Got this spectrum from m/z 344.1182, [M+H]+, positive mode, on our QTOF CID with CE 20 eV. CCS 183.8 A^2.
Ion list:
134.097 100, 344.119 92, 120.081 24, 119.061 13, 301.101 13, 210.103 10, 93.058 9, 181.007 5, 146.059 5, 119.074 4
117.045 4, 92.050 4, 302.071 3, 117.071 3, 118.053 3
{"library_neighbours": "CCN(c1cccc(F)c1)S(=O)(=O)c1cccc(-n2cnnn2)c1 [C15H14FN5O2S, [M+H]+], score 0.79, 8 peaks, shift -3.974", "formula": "C16H17N5O2S", "fragments": "134.097 C9H12N+, 120.081 C8H10N+, 119.074 C8H9N+, 93.058 C6H7N+, 92.050 C6H6N+", "groups": "aniline nitrogen; sulfonamide; benzene ring", "smiles": "CC(C)N(c1ccccc1)S(=O)(=O)c1cccc(-n2cnnn2)c1"}
